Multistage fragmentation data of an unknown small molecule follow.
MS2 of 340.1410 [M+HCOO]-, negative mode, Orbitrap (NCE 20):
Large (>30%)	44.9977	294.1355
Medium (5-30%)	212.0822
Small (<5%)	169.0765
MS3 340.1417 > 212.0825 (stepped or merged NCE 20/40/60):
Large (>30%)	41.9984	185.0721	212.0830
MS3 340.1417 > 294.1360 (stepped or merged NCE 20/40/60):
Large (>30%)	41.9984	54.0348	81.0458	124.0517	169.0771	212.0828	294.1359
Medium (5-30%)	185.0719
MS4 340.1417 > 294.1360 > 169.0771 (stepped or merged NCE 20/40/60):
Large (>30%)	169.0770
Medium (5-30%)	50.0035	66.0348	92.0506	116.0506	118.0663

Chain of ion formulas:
C17H18N5O3- -(C5H8N2O2)-> C12H10N3O-
C17H18N5O3- -(CH2O2)-> C16H16N5O- -(C5H7N3O)-> C11H9N2-
FORMULA: C16H17N5O
SMILES: c1nn(-c2ccccc2)cc1CCNC(=O)c1ccnn1C
